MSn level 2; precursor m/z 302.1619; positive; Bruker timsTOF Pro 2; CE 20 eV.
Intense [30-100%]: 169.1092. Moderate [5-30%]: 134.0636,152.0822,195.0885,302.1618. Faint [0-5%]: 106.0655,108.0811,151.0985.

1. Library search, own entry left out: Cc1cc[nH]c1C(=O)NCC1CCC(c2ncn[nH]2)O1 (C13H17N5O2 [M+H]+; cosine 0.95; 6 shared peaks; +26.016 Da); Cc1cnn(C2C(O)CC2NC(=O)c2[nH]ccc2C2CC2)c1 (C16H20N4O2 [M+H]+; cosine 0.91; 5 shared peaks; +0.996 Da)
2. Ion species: [M+H]+
3. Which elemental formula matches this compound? C15H19N5O2
4. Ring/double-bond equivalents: 9
5. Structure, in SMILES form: O=C(NCC1CCC(c2ncn[nH]2)O1)c1[nH]ccc1C1CC1
